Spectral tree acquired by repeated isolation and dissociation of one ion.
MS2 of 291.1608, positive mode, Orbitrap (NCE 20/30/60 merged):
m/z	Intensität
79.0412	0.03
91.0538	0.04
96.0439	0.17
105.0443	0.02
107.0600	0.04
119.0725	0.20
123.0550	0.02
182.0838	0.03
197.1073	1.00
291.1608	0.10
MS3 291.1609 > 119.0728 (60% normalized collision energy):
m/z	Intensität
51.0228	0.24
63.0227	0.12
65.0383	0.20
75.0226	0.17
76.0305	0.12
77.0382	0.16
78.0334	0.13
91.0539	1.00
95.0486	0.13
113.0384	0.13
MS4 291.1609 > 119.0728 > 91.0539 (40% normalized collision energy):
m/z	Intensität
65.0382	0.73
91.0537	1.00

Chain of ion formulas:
C18H19N4+ -(C10H10N3)-> C8H9N+ -(CH2N)-> C7H7+
Anyone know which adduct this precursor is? [M+H]+
Which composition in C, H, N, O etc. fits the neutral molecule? C18H18N4
Proposed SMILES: c1ccc(NCc2ccc(CNc3ccccn3)cc2)nc1
